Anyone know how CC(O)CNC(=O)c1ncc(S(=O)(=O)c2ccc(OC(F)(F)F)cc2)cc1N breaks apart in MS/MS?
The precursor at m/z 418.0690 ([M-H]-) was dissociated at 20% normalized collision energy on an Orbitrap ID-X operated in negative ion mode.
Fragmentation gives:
m/z 84.9905 int 0.07 id CF3O- | m/z 224.9839 int 0.04 id C7H4F3O3S- | m/z 317.0199 int 0.30 | m/z 332.0698 int 0.05 | m/z 346.0463 int 0.08 | m/z 347.0300 int 0.04 | m/z 354.1056 int 0.05 | m/z 374.0413 int 0.32 id C14H11F3N3O4S- | m/z 418.0675 int 1.00 id C16H15F3N3O5S-
